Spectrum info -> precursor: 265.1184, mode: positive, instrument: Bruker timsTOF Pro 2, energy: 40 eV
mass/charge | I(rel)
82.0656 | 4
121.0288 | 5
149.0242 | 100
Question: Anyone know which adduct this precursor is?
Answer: [M+H]+
Question: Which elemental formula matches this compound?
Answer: C13H16N2O4
Question: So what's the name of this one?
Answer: N-[(4-hydroxypyrrolidin-3-yl)methyl]-1,3-dioxaindane-4-carboxamide
Question: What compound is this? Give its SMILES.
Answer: O=C(NCC1CNCC1O)c1cccc2c1OCO2
